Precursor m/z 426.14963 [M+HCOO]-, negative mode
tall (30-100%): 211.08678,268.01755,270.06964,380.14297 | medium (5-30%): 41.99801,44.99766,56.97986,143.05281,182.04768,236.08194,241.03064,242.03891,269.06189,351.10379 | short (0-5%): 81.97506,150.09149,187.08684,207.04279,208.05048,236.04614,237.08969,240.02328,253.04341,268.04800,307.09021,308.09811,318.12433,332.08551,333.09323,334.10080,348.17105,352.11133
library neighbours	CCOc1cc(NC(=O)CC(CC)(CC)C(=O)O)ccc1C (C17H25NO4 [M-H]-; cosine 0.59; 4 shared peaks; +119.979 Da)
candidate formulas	C21H23N3O2S (+0.9 ppm), C13H24F5N3O2S (+1.3 ppm), C13H27N5O4S2 (+2.6 ppm), C9H23F3N7O4P (+3.4 ppm); 49 CHNOPSFCl formulas within 5 ppm
formula	C21H23N3O2S
precursor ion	C22H24N3O4S-
fragments	380.14297 C21H22N3O2S-; 307.09021 C18H15N2OS-; 270.06964 C14H12N3OS-; 268.01755 C13H6N3O2S-; 242.03891 C12H8N3OS-; 236.08194 C14H10N3O-; 211.08678 C13H11N2O-; 41.99801 CNO-
neutral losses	CH2O2 (formic acid from the adduct) to 380.14297
name	N-(6-ETHYL-5-OXO-5,6-DIHYDROPYRIDO[2,3-B][1,5]BENZOTHIAZEPIN-9-YL)CYCLOHEXANECARBOXAMIDE
smiles	C1CCCC(C(=O)Nc2ccc3c(c2)Sc2ncccc2C(=O)N3CC)C1
instrument	Orbitrap ID-X
collision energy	NCE 60
